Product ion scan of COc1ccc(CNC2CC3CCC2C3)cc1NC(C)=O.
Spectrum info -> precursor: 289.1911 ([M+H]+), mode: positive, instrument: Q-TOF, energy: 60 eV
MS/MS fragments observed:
{"mz": [178.0864, 146.0606, 136.0763, 134.0606, 121.0525, 108.0806, 106.0655, 105.0338, 94.0416, 93.0575, 92.0497, 91.0546, 79.0538, 77.0387, 66.0466],
 "rel_int": [4.2, 19.1, 17.6, 2.5, 100.0, 3.7, 2.2, 11.8, 26.2, 28.3, 2.3, 4.9, 2.0, 15.3, 3.3]}
CCS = 175.3
